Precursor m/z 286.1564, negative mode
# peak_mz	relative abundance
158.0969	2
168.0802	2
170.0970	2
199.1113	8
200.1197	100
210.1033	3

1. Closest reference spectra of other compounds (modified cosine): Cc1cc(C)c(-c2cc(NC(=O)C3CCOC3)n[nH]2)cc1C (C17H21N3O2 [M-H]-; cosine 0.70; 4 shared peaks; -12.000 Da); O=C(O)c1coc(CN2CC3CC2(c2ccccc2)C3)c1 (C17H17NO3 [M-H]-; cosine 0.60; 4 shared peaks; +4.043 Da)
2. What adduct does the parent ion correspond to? [M-H]-
3. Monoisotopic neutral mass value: 287.1634
4. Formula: C16H21N3O2
5. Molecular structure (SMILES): Cc1cc(C)c(-c2cc(NC(=O)C(C)(C)O)[nH]n2)cc1C
6. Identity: 2-hydroxy-2-methyl-N-[3-(2,4,5-trimethylphenyl)-1H-pyrazol-5-yl]propanamide
7. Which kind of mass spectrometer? Bruker timsTOF Pro 2
8. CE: 60 eV
9. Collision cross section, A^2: 179.5
